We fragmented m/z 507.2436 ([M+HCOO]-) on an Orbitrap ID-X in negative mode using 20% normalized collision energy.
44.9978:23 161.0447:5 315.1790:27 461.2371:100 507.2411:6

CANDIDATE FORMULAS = C16H39N4O9P (-0.1 ppm), C14H33F3N10O2S (-1.5 ppm), C22H38O10 (-2.4 ppm), C18H41Cl2FN6S (-4.4 ppm); 74 CHNOPSFCl formulas within 5 ppm
FORMULA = C22H38O10
FRAGMENTS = 461.2371 C22H37O10-; 315.1790 C16H27O6-; 161.0447 C6H9O5-; 44.9978 CHO2-
SMILES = CC1=CCC(C(C)(C)OC2OC(COC3OC(C)C(O)C(O)C3O)C(O)C(O)C2O)CC1
